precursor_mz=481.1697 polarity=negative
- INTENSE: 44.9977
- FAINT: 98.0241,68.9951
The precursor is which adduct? [M+HCOO]-. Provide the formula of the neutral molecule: C21H23F3N4O3. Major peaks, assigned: 68.9951 CF3-. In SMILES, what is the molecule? Cc1ccc(N2CC(C(=O)N3CCC(c4nnc(C(F)(F)F)o4)CC3)CC2=O)cc1C. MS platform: Orbitrap ID-X. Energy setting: NCE 60%.
